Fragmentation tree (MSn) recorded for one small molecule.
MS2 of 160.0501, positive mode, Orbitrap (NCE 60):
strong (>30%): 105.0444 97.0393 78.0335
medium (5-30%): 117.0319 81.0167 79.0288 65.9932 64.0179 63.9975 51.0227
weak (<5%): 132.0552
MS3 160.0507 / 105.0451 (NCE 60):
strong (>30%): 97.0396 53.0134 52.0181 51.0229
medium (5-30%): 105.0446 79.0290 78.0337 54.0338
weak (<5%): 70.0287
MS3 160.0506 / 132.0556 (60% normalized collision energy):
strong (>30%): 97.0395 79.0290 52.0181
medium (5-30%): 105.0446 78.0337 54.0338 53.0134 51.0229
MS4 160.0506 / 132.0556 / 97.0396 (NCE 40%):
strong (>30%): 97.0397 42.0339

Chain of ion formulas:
C8H6N3O+, minus C2HNO gives C6H5N2+
C8H6N3O+, minus CO gives C7H6N3+
Anyone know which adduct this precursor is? [M+H-H2O]+. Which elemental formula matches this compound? C8H7N3O2. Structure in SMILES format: Cc1nn2cccnc2c1C(=O)O.
